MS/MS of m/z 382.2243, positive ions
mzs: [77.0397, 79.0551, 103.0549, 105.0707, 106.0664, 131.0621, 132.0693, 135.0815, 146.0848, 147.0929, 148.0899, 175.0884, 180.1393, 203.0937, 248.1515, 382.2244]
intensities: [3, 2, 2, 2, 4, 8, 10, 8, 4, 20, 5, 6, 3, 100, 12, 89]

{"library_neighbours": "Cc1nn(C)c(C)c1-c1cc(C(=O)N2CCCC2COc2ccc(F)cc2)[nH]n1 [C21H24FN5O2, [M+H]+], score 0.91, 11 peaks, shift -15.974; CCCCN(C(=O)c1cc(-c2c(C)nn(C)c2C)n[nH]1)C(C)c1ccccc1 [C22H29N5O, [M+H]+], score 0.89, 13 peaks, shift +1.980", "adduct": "[M+H]+", "candidate_formulas": "C16H30F3N5S (-1.0 ppm), C21H27N5O2 (+1.4 ppm), C18H31ClF3N3 (+3.1 ppm), C16H28ClN9 (+3.7 ppm), C21H32FNO2S (+8.5 ppm); 35 CHNOPSFCl formulas within 10 ppm", "formula": "C21H27N5O2", "name": "N-ethyl-N-[1-(3-methoxyphenyl)ethyl]-1',3',5'-trimethyl-1H,1'H-[3,4'-bipyrazole]-5-carboxamide", "smiles": "CCN(C(=O)c1cc(-c2c(C)nn(C)c2C)n[nH]1)C(C)c1cccc(OC)c1", "instrument": "Bruker timsTOF Pro 2", "collision_energy": "stepped 20/40/60 eV", "ccs": "202.1"}
